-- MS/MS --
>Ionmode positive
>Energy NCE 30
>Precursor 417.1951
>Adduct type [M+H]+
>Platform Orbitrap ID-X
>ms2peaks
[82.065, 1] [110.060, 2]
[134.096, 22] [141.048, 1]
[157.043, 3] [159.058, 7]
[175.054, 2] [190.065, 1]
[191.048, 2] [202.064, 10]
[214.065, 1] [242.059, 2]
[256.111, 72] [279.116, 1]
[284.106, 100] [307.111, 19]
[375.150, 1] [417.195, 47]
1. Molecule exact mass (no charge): 416.1882
2. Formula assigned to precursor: C21H29N4O3S+
3. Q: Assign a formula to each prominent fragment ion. 307.111 C15H19N2O3S+; 284.106 C12H18N3O3S+; 256.111 C11H18N3O2S+; 202.064 C7H12N3O2S+; 159.058 C6H11N2OS+; 134.096 C9H12N+
4. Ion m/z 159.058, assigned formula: C6H11N2OS+
5. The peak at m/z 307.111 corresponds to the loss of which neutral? C6H10N2
6. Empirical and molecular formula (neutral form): C21H28N4O3S
7. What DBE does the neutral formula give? 10
8. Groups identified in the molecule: amide; sulfonamide; benzene ring; piperidine; imidazole
9. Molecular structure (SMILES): CC(C)n1cnc(S(=O)(=O)N2CCC(C(=O)N3CCc4ccccc4C3)CC2)c1
10. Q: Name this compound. 2-(1-{[1-(PROPAN-2-YL)-1H-IMIDAZOL-4-YL]SULFONYL}PIPERIDINE-4-CARBONYL)-1,2,3,4-TETRAHYDROISOQUINOLINE
